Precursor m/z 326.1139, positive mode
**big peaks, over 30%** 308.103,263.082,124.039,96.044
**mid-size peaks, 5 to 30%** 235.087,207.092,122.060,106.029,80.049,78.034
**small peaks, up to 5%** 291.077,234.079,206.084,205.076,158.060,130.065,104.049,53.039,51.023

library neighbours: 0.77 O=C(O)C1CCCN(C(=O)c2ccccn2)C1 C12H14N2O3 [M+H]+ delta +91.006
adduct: [M+H]+
neutral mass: 325.1063
formula: C17H15N3O4
fragments: 308.103 C17H14N3O3+, 263.082 C16H11N2O2+, 122.060 C7H8NO+
smiles: C1(=O)N(CC(N)=O)c2ccccc2C1(O)CC(=O)c1ccccn1
instrument: Orbitrap ID-X, MSn scans merged into one pseudo-MS2
collision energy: stepped or merged NCE 15/20/40/60
